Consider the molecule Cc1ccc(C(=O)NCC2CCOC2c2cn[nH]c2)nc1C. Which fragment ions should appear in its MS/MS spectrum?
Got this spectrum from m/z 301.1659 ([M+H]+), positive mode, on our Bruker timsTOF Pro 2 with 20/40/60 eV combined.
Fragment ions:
163.087=75 (C9H11N2O+)
151.087=61 (C8H11N2O+)
134.060=29 (C8H8NO+)
133.076=11 (C8H9N2+)
123.092=4 (C7H11N2+)
106.066=100 (C7H8N+)
81.045=15 (C4H5N2+)
79.055=18
77.039=15 (C6H5+)
Collision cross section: 173.1
